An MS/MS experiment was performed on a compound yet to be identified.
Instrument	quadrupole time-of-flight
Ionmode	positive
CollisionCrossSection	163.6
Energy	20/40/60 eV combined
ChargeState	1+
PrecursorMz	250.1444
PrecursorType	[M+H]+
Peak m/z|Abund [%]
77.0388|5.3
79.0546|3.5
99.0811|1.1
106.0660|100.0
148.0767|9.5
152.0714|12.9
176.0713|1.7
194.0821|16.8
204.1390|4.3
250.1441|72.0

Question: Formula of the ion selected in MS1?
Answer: C14H20NO3+
Question: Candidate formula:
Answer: C14H19NO3
Question: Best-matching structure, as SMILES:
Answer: CC(C)(C)CC(=O)Nc1ccc(CC(=O)O)cc1
Question: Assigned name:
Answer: 2-[4-(3,3-dimethylbutanamido)phenyl]acetic acid
